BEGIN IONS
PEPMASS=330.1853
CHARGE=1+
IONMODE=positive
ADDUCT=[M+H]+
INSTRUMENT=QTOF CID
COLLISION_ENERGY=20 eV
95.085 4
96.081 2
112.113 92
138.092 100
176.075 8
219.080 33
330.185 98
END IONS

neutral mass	329.1773
precursor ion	C15H28N3O3S+
fragments	219.080 C8H15N2O3S+, 138.092 C8H12NO+, 112.113 C7H14N+
formula	C15H27N3O3S
rdbe	4
groups	sulfonamide; urea; piperidine
smiles	C=CC1CCN(C(=O)NCC2CCN(S(C)(=O)=O)CC2)CC1
